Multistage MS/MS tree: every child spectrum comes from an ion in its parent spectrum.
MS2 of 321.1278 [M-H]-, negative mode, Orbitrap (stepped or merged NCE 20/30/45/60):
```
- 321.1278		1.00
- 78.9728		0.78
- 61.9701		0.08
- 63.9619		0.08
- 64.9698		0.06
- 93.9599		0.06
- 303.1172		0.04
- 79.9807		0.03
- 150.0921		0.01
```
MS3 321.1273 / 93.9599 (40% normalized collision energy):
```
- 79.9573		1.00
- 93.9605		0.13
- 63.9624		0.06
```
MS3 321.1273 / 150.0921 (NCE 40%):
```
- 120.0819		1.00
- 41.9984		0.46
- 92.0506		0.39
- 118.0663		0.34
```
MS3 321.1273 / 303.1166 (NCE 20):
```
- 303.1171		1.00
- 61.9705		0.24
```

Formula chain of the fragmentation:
C16H21N2O3S-, minus C7H9NO2S gives C9H12NO-
C16H21N2O3S-, minus H2O gives C16H19N2O2S-
Q: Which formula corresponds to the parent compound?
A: C16H22N2O3S
Q: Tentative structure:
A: NS(=O)(=O)Cc1cccc(C(=O)NC2CC23CCCCC3)c1
